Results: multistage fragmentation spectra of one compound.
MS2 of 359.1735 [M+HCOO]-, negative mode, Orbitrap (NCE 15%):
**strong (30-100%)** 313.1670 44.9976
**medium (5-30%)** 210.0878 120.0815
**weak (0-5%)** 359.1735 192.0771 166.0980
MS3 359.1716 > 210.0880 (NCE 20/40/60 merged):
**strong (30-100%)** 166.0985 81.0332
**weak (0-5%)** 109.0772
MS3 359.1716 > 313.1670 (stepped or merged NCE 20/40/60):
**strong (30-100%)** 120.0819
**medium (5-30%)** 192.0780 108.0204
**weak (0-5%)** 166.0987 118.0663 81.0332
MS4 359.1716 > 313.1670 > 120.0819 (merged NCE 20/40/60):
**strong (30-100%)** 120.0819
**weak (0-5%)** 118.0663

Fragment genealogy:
C18H23N4O4- -(CH2O2)-> C17H21N4O2- -(C9H11N3O2)-> C8H10N-
What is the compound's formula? C17H22N4O2
Candidate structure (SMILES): c1cc(C)c(C)cc1NC(=O)Nc1cnn(C2CCOCC2)c1
